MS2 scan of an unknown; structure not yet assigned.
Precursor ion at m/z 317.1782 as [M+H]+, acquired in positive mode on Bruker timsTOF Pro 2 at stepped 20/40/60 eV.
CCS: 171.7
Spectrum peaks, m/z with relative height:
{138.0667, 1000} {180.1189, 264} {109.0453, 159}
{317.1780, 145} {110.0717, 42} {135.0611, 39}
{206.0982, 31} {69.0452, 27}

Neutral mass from [M+H]+: 317.1782 - 1.0073 = 316.1709 Da.
10 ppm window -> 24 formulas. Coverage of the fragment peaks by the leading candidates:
C14H22F2N4O2 -0.5 ppm, 98%
C17H21FN4O +3.1 ppm, 100%
C14H25FN4OS -7.6 ppm, 98%
C12H24N6O2S +8.8 ppm, 85%
Of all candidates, C17H21FN4O explains the product ions best (+3.1 ppm, RDBE 9).
My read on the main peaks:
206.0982 C12H13FNO+, loss of C5H9N3
180.1189 C11H15FN+, loss of C6H7N3O
138.0667 C6H8N3O+, loss of C11H14FN
135.0611 C9H8F+, loss of C8H14N4O
110.0717 C5H8N3+, loss of C12H14FNO
109.0453 C7H6F+, loss of C10H16N4O; fluorobenzyl
Fragments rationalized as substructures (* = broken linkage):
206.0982 *C(=O)N1CCCC1Cc1ccc(F)cc1
180.1189 *N1CCCC1Cc1ccc(F)cc1
138.0667 *C(=O)Nc1cc(C)nn1C
135.0611 *CC(*)Cc1ccc(F)cc1
We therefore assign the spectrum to Cc1cc(NC(=O)N2CCCC2Cc2ccc(F)cc2)n(C)n1, a compound of formula C17H21FN4O.
